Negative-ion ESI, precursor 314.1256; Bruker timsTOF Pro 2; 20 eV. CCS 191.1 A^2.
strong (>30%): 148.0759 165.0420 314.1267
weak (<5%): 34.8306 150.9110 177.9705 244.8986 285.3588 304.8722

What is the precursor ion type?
[M-H]-
Top-ranked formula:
C15H17N5O3
Assigned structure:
c1cc2c(cc1O)CN(C(=O)Nc1cnn(CC(N)=O)c1)CC2
Substance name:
N-[1-(carbamoylmethyl)-1H-pyrazol-4-yl]-7-hydroxy-1,2,3,4-tetrahydroisoquinoline-2-carboxamide
